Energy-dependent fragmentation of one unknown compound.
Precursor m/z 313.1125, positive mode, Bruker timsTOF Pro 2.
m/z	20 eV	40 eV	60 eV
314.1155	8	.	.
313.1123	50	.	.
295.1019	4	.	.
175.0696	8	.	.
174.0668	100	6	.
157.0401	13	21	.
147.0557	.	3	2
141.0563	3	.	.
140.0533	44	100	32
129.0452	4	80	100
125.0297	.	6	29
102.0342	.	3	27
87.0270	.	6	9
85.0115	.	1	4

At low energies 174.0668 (C9H8N3O+) dominates the spectrum; 129.0452 (C8H5N2+) does so at high energies.
What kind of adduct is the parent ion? [M+H]+
What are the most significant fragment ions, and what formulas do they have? 174.0668 C9H8N3O+; 157.0401 C9H5N2O+; 140.0533 C7H10NS+; 129.0452 C8H5N2+; 125.0297 C6H7NS+
Based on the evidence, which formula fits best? C16H16N4OS
Inferred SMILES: CCc1cnc(CCNC(=O)c2nccc3cccnc23)s1
